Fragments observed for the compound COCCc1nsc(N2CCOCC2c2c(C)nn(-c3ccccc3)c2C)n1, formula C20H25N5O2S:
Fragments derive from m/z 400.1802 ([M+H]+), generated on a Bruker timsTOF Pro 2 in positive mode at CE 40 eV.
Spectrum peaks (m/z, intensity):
| m/z | rel. int. | ion |
|---|---|---|
| 228.080 | 16 | C9H14N3O2S+ |
| 215.118 | 100 | C13H15N2O+ |
| 199.123 | 11 | C13H15N2+ |
| 196.054 | 47 | C8H10N3OS+ |
| 186.070 | 64 | C7H12N3OS+ |
| 185.108 | 14 | C12H13N2+ |
| 173.108 | 27 | C11H13N2+ |
| 172.054 | 9 | C6H10N3OS+ |
| 154.044 | 75 | C6H8N3S+ |
| 118.065 | 10 |  |
| 101.017 | 21 | C3H5N2S+ |
CCS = 197.4
